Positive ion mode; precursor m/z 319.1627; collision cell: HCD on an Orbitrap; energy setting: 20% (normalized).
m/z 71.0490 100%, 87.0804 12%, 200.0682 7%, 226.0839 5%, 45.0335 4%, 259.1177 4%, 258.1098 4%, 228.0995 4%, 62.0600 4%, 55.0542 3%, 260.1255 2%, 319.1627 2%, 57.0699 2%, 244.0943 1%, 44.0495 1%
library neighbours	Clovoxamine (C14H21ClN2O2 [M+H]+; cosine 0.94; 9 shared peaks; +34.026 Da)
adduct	[M+H]+
neutral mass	318.1555
candidate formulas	C15H21F3N2O2 (-0.3 ppm), C9H23FN4O7 (+1.1 ppm), C10H19FN8O3 (-3.1 ppm), C8H18F4N8O (+4.6 ppm), C12H22N4O6 (+4.7 ppm); 17 CHNOPSFCl formulas within 5 ppm
formula	C15H21F3N2O2
fragments	226.0839 C12H11F3N+; 200.0682 C10H9F3N+; 87.0804 C5H11O+; 71.0490 C4H7O+; 45.0335 C2H5O+
rdbe	5
smiles	COCCCCC(=NOCCN)c1ccc(C(F)(F)F)cc1
name	fluvoxamine
